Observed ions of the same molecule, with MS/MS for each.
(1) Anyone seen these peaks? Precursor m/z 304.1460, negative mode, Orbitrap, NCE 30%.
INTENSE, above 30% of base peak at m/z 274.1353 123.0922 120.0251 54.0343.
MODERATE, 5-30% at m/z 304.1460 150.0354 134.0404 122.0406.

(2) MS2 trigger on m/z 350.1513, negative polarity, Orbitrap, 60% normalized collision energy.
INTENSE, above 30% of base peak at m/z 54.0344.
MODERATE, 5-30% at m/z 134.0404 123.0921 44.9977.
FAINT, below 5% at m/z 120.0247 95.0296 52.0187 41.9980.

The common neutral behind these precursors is 305.1533 from 304.1460 as [M-H]-; 305.1531 from 350.1513 as [M+HCOO]-.
- Which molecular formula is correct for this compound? C16H20FN3O2
- Major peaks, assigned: from the [M-H]- precursor, 274.1353 C15H17FN3O-, 134.0404 C8H5FN-, 123.0922 C7H11N2-, 122.0406 C7H5FN-, 120.0251 C7H3FN-
- Structure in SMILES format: CC(C)c1cc(C(=O)NC(CO)c2ccc(F)cc2)n(C)n1
